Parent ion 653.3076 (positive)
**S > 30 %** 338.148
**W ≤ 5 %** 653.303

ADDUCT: [2M+Na]+
FORMULA: C17H21N3O3
FRAGMENTS: 338.148 C17H21N3NaO3+
INSTRUMENT: Bruker timsTOF Pro 2
COLLISION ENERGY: 20 eV
CCS: 259.5
